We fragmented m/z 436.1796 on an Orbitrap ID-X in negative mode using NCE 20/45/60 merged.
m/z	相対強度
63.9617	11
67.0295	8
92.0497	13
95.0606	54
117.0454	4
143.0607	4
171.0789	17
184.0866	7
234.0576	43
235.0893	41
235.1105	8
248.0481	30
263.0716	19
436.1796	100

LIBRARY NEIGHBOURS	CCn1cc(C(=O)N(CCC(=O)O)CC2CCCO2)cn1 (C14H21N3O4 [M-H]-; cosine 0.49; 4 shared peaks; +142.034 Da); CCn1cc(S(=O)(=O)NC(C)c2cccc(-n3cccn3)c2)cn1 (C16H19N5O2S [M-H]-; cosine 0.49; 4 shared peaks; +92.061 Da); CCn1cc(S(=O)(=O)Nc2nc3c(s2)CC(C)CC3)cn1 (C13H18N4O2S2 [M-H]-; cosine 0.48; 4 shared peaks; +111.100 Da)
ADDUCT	[M-H]-
FORMULA	C23H27N5O2S
FRAGMENTS	117.0454 C7H5N2-
CLASS	Benzene and substituted derivatives / Sulfanilides
SMILES	CCCn1c(CCc2cccc(NS(=O)(=O)c3cnn(CC)c3)c2)nc2ccccc21
NAME	1-ETHYL-N-{3-[2-(1-PROPYL-1H-1,3-BENZODIAZOL-2-YL)ETHYL]PHENYL}-1H-PYRAZOLE-4-SULFONAMIDE
